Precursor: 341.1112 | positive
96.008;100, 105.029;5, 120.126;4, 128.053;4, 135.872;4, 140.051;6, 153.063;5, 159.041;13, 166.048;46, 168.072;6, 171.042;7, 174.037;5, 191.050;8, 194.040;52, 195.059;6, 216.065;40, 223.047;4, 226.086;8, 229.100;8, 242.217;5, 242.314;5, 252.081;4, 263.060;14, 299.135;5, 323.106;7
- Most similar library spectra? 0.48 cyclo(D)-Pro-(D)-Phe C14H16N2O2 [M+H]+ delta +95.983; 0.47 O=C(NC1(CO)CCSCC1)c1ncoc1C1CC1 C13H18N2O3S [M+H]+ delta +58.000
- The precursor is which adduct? [M+H]+
- Candidate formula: C16H15F3N2O3
- Major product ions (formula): 226.086 C14H12NO2+; 159.041 C8H6F3+; 96.008 C4H2NO2+
- Compute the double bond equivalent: 9
- 2D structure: CC1COC(c2cccc(C(F)(F)F)c2)CN1C(=O)c1ccon1
- MS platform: Bruker timsTOF Pro 2
- Energy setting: 40 eV
- CCS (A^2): 160.8
